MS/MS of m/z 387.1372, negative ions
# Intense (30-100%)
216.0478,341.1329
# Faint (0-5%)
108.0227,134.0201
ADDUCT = [M+HCOO]-
FORMULA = C16H20F2N2O4
SMILES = COc1cc(C(=O)NCCC(=O)N2CCCC2)ccc1OC(F)F
INSTRUMENT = Bruker timsTOF Pro 2
COLLISION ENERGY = stepped 20/40/60 eV
CCS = 188.5
